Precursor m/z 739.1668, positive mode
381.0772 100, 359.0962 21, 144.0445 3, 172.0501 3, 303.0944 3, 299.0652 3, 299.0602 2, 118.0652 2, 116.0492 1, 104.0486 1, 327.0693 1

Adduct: [2M+Na]+
Formula: C17H12F2N4O3
Precursor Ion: C34H24F4N8NaO6+
Groups: ester, amide, methoxy, benzene ring, aryl fluoride
Smiles: COC(=O)c1cc(NC(=O)c2cn(-c3ccccc3)nn2)c(F)cc1F
Instrument: Bruker timsTOF Pro 2
Collision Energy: 20/40/60 eV combined
Ccs: 258.6
